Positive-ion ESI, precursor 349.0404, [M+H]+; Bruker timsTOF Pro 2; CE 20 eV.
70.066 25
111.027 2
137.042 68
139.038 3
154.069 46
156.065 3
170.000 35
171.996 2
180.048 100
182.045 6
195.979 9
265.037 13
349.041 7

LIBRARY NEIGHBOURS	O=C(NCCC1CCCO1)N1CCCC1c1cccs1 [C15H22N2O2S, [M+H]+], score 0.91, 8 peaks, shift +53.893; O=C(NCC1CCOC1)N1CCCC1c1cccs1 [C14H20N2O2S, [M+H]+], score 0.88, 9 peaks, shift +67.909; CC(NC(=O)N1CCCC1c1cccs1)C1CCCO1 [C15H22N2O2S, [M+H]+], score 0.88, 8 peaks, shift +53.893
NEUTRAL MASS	348.0326
FORMULA	C12H11F3N4OS2
SMILES	C1CCN(C(=O)Nc2nnc(C(F)(F)F)s2)C1c1cccs1
